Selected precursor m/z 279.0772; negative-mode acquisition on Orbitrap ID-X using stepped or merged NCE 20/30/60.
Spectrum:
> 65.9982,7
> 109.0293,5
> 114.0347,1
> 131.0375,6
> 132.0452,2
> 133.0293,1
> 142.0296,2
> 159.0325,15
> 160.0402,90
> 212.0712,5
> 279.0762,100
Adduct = [M-H]-
Formula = C16H12N2O3
Class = Cinnamic acids and derivatives / Hydroxycinnamic acids and derivatives
Groups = amide; phenol; nitrile; benzene ring
Smiles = N#CC(=Cc1ccc(O)c(O)c1)C(=O)Nc1ccccc1
